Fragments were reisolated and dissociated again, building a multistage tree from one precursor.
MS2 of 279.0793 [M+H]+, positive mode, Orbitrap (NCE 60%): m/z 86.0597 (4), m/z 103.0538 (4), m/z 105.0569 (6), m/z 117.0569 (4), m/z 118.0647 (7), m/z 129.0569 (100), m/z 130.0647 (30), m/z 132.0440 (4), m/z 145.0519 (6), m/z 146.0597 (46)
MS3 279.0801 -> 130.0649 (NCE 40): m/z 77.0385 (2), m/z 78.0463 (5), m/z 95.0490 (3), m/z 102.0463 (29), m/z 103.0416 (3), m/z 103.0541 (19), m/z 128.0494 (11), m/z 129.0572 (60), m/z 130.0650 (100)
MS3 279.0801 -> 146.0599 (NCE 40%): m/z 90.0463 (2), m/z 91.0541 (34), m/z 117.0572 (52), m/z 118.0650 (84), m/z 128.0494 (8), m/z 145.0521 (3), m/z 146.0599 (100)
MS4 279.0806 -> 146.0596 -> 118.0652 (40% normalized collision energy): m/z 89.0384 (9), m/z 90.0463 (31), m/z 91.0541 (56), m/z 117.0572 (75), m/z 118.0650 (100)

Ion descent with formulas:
C13H15N2O3S+ -(C4H7NO3S)-> C9H8N+
formula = C13H14N2O3S
smiles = O=S(=O)(c1cccc2cnccc12)N1CCOCC1
name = 5-(morpholine-4-sulfonyl)isoquinoline
